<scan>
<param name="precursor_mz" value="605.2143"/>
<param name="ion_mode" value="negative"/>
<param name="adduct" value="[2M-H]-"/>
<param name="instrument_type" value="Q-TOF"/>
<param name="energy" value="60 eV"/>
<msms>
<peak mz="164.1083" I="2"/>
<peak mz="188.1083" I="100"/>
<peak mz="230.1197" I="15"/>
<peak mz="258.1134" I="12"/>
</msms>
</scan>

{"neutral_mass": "303.1107", "formula": "C16H17NO5", "smiles": "CC(C)OCc1cccc(NC(=O)c2cc(C(=O)O)co2)c1"}
